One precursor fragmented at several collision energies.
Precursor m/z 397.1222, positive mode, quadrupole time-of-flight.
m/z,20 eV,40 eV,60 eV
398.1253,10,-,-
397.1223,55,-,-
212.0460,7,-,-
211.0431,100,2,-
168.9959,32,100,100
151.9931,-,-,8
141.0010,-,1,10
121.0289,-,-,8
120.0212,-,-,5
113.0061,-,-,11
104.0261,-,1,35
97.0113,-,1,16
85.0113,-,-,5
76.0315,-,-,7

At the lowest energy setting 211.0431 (C10H11O3S+) is the base peak; at the highest, 168.9959 (C7H5O3S+) is.
Which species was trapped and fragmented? [M+H]+
Fragment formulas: 211.0431 C10H11O3S+, 168.9959 C7H5O3S+, 113.0061 C5H5OS+, 104.0261 C7H4O+, 97.0113 C5H5S+
Best-fit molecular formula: C21H20N2O4S
Structure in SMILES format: CCCS(=O)(=O)c1ccccc1C(=O)Nc1ccc(Oc2ccccc2)cn1
